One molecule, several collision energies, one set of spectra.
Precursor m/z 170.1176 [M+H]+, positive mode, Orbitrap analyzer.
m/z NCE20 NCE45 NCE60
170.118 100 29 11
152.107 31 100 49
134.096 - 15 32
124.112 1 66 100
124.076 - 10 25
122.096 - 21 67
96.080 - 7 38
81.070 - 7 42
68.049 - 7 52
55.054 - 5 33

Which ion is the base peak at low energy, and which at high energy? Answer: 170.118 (C9H16NO2+) and 124.112 (C8H14N+), respectively.
1. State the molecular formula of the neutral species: C9H15NO2
2. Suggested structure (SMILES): O=C(O)C1CC2CCCCN2C1
